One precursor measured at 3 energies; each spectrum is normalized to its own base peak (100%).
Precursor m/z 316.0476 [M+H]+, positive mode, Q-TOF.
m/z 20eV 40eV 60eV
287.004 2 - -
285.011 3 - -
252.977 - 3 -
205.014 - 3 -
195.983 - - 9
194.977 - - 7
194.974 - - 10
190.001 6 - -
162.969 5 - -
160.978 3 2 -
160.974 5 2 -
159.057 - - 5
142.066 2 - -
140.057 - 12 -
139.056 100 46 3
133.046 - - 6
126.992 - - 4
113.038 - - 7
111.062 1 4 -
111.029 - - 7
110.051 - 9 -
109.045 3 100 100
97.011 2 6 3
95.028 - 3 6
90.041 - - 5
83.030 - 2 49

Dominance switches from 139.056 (C8H8FO+) to 109.045 (C7H6F+) across the collision energy range.
FORMULA: C13H14FNO3S2
SMILES: COc1ccc(F)cc1CN(C)S(=O)(=O)c1cccs1
